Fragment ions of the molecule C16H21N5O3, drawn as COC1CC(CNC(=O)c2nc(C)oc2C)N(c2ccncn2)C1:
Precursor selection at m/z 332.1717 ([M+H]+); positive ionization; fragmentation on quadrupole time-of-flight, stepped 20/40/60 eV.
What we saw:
peak_mz:
332.174,300.146,192.114,160.088,152.082,124.040,120.056,82.066,82.030
intensity:
100,3,18,19,4,20,12,2,3
